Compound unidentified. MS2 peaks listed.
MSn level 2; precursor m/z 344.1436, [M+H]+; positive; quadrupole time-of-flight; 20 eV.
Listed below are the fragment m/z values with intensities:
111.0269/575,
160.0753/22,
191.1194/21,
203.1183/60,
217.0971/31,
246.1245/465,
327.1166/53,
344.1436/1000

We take [M+H]+, so the intact neutral weighs 344.1436 - 1.0073 = 343.1363 Da.
A 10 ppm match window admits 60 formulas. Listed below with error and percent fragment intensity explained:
C11H21N9S2 +0.6 ppm, 100%
C18H21N3O2S +2.6 ppm, 100%
C13H22ClN7S +5.0 ppm, 100%
Explained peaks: C18H21N3O2S ties C11H21N9S2. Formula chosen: C18H21N3O2S (+2.6 ppm, RDBE 10).
Explaining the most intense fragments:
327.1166 C18H19N2O2S+, loss of ammonia (H3N)
246.1245 C13H16N3O2+, loss of C5H6S
217.0971 C12H13N2O2+, loss of C6H9NS
111.0269 C6H7S+, loss of C12H15N3O2
Substructures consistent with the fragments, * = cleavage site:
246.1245 *CNC(=O)N1CC2CC(C1)c1cccc(=O)n1C2
217.0971 *C(=O)N1CC2CC(C1)c1cccc(=O)n1C2
111.0269 *Cc1cscc1C
The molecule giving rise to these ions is Cc1cscc1CNC(=O)N1CC2CC(C1)c1cccc(=O)n1C2 (C18H21N3O2S).
